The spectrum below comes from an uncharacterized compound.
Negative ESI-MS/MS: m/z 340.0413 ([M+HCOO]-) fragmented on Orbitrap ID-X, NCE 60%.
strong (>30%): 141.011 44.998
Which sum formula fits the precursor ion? C15H15ClNO4S-
Annotate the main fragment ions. 141.011 C7H6ClO-
Which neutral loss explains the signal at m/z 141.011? C8H9NO3S
Identify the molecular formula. C14H14ClNO2S
What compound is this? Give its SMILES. Cc1cc(Cl)ccc1OCCNC(=O)c1cccs1
